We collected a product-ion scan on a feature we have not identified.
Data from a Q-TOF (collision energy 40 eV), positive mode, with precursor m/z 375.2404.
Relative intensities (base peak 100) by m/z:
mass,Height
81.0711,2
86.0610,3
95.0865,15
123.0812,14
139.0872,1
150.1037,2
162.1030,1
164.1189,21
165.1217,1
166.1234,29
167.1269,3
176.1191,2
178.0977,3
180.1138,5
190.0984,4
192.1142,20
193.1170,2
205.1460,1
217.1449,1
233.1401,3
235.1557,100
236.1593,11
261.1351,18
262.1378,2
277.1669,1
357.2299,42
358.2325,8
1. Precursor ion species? [M+H]+
2. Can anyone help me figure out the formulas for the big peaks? 357.2299 C20H29N4O2+; 235.1557 C12H19N4O+; 192.1142 C10H14N3O+; 166.1234 C10H16NO+; 164.1189 C9H14N3+
3. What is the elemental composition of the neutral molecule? C20H30N4O3
4. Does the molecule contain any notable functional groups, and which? amide; alcohol; aniline nitrogen; morpholine; pyrrolidine; pyrimidine
5. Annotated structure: O=C(CC1(O)CCCCC1)N1CCOC(c2ccnc(N3CCCC3)n2)C1
